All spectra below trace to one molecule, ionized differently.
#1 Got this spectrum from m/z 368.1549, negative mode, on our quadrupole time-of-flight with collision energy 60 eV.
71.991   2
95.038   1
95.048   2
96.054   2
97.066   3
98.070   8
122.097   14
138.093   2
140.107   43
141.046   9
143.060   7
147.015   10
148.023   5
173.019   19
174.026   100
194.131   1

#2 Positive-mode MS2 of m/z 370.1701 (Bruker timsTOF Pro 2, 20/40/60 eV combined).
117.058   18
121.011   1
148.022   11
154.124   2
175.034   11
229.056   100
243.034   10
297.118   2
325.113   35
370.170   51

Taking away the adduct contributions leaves 369.1622 from 368.1549 as [M-H]-; 369.1628 from 370.1701 as [M+H]+.
formula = C19H23N5OS
fragments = from the [M+H]+ precursor, 325.113 C17H17N4OS+; 229.056 C11H9N4S+
smiles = CN(C)C(=O)C1(CNc2nn3cc(-c4ccccc4)nc3s2)CCCC1
name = N,N-dimethyl-1-[({6-phenylimidazo[2,1-b][1,3,4]thiadiazol-2-yl}amino)methyl]cyclopentane-1-carboxamide
